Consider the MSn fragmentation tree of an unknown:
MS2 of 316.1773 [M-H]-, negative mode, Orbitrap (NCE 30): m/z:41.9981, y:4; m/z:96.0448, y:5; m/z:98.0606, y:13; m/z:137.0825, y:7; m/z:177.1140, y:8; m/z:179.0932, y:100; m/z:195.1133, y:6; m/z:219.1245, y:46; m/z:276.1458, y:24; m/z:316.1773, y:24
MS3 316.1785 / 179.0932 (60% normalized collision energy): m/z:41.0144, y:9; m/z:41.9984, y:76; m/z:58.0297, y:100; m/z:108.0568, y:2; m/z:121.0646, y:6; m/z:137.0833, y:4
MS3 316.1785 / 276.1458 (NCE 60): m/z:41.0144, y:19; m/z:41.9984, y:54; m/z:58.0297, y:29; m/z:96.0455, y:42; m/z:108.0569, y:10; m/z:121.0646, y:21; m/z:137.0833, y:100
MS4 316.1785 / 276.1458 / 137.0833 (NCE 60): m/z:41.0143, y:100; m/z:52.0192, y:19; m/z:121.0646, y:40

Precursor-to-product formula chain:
C16H22N5O2-, minus C8H11NO gives C8H11N4O-
C16H22N5O2-, minus C3H4 gives C13H18N5O2-, minus C7H9NO2 gives C6H9N4-
Which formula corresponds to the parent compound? C16H23N5O2. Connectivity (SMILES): C1CC1c1nnc(CNC(=O)CC2CCCC(=O)N2)n1C1CC1.
